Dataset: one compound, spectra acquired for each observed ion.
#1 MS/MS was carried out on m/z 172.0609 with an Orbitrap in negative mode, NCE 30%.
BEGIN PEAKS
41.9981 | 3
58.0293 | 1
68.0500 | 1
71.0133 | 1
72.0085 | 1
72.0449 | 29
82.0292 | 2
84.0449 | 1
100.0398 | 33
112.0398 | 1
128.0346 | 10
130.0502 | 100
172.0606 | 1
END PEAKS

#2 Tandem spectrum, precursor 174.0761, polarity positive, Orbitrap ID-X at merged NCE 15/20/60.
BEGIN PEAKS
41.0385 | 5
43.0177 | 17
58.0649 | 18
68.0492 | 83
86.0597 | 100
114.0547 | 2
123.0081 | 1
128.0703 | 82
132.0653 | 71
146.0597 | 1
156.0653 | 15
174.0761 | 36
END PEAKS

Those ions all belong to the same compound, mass 173.0682 from 172.0609 as [M-H]-, 173.0688 from 174.0761 as [M+H]+.
Question: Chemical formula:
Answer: C7H11NO4
Question: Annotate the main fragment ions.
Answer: from the [M+H]+ precursor, 132.0653 C5H10NO3+; 128.0703 C6H10NO2+; 86.0597 C4H8NO+; 68.0492 C4H6N+; 58.0649 C3H8N+
Question: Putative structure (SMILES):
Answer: CC(=O)N1CC(O)CC1C(=O)O
